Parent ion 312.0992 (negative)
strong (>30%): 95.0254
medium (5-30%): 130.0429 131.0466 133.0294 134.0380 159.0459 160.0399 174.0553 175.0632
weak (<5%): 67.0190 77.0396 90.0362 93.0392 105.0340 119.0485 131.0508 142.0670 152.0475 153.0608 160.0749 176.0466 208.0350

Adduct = [M-H]-
Formula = C16H15N3O4
Fragments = 175.0632 C10H9NO2-, 174.0553 C10H8NO2-, 159.0459 C10H7O2-, 133.0294 C8H5O2-, 105.0340 C7H5O-, 95.0254 C4H3N2O-
Smiles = COc1cccc2cc(C(C)NC(=O)c3ccc(=O)[nH]n3)oc12
Instrument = Bruker timsTOF Pro 2
Collision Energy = 60 eV
Ccs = 182.2
